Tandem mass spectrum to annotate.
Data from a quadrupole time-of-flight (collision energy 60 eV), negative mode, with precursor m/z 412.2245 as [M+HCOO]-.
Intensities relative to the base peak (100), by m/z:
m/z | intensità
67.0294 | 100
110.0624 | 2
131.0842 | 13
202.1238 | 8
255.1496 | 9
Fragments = 202.1238 C13H16NO-; 67.0294 C3H3N2-
Formula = C22H29N3O2
Rdbe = 10
Groups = amide, alcohol, benzene ring, imidazole
Smiles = C(CC(=O)NC1CC(Cn2ccnc2)CC1O)Cc1ccc(C2CC2)cc1
Name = rac-4-(4-cyclopropylphenyl)-N-[(1R,2R)-2-hydroxy-4-[(1H-imidazol-1-yl)methyl]cyclopentyl]butanamide
